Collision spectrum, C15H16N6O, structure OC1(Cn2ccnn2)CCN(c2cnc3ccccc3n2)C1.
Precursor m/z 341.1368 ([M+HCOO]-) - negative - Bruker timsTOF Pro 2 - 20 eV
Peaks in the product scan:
(68.024 19) = C2H2N3-
(184.049 6)
(212.082 100) = C12H10N3O-
(295.120 13)
(295.131 14) = C15H15N6O-
(341.133 33)
